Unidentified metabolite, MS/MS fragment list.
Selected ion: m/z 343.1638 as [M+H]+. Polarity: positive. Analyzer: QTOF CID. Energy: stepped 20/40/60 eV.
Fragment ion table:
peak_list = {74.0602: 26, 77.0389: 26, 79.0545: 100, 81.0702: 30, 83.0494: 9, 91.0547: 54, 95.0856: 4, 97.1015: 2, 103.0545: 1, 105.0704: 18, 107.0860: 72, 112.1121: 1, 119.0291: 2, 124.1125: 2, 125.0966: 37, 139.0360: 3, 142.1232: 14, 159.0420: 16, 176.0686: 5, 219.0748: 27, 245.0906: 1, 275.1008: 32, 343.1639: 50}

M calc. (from [M+H]+): 343.1638 - 1.0073 = 342.1565 Da
54 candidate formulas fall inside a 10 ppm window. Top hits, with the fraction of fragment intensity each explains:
C17H21F3N2O2 +3.0 ppm, 99%
C15H18N8O2 +3.7 ppm, 99%
C15H26N4OS2 +5.0 ppm, 89%
Explained-intensity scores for C17H21F3N2O2 and C15H18N8O2 are indistinguishable; the molecular formula is C17H21F3N2O2 (+3.0 ppm, RDBE 7).
The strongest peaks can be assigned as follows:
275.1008 C12H14F3N2O2+, loss of C5H8
219.0748 C9H10F3N2O+, loss of C8H12O
125.0966 C8H13O+, loss of C9H9F3N2O
107.0860 C8H11+, loss of C9H11F3N2O2
91.0547 C7H7+, loss of C10H15F3N2O2; benzyl/tropylium
81.0702 C6H9+, loss of C11H13F3N2O2
79.0545 C6H7+, loss of C11H15F3N2O2
Explained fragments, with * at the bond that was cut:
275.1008 *OCCC(*)NC(=O)NCCc1cc(F)c(F)c(F)c1
219.0748 *NC(=O)NCCc1cc(F)c(F)c(F)c1
125.0966 *C1CCOC(C2CC2)C1
Pretty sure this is O=C(NCCc1cc(F)c(F)c(F)c1)NC1CCOC(C2CC2)C1 - formula checks out as C17H21F3N2O2.
